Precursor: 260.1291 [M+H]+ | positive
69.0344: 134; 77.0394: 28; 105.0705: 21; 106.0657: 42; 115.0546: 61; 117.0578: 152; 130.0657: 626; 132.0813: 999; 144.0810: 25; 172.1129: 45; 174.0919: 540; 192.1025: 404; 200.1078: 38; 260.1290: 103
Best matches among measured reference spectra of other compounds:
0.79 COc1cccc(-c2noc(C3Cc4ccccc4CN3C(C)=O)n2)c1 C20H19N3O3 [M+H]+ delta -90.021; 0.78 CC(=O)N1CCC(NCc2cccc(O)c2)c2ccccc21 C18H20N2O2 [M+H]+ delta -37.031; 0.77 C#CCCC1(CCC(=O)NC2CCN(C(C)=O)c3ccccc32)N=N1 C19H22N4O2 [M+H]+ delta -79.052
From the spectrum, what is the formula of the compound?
C15H17NO3
Structure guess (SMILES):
O=C(O)CC1CCN(C(=O)C2CC2)c2ccccc21
Instrument:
Bruker timsTOF Pro 2
Which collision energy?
stepped 20/40/60 eV
